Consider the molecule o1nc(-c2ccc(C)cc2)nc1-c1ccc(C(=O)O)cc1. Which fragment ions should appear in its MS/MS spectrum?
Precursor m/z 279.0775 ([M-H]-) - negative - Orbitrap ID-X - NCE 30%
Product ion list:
235.0872 100 C15H11N2O-
234.0793 10 C15H10N2O-
233.0714 5 C15H9N2O-
130.0657 4
41.9981 3
